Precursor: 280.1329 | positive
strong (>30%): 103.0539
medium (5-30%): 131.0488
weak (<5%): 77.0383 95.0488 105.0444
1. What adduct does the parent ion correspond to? [M+H-H2O]+
2. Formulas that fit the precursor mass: C18H19NO3 (-1.0 ppm), C10H23N3O5S (+1.2 ppm), C13H28ClNS2 (+3.4 ppm), C12H25Cl2N3O (-4.3 ppm), C15H20FNO4 (-4.9 ppm); 16 CHNOPSFCl formulas within 5 ppm
3. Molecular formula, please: C18H19NO3
4. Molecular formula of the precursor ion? C18H18NO2+
5. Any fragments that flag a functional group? 77.0383 = phenyl
6. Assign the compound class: Cinnamic acid amides
7. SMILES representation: COc1ccc(C(O)CNC(=O)C=Cc2ccccc2)cc1
8. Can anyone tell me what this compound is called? (-)-aegeline
9. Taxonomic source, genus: Aegle
10. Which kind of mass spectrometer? Orbitrap ID-X
11. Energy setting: 60% (normalized)
